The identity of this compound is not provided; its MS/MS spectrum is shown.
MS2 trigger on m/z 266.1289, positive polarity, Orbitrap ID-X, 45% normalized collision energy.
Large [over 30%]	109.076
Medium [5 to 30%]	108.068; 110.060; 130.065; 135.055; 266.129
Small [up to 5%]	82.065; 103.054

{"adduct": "[M+H]+", "neutral_mass": "265.1215", "precursor_ion": "C16H16N3O+", "fragments": "135.055 C7H7N2O+; 130.065 C9H8N+; 109.076 C6H9N2+; 108.068 C6H8N2+", "formula": "C16H15N3O", "rdbe": "11", "groups": "amide; nitrile; benzene ring; pyridine", "smiles": "Cc1ccncc1NC(=O)C(C)c1cccc(C#N)c1"}
